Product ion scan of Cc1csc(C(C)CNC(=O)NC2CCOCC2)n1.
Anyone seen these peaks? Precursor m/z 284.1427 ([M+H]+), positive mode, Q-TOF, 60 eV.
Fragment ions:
# strong [30-100%]
140.0539 [C7H10NS+] 128.0538 [C6H10NS+] 127.0456 [C6H9NS+] 126.0381 [C6H8NS+] 113.0302 [C5H7NS+] 112.0222 [C5H6NS+]
# medium [5-30%]
100.0220 [C4H6NS+] 73.0113
# weak [0-5%]
183.0590 [C8H11N2OS+] 99.0149 [C4H5NS+] 94.0653 [C6H8N+] 72.0035 70.9955
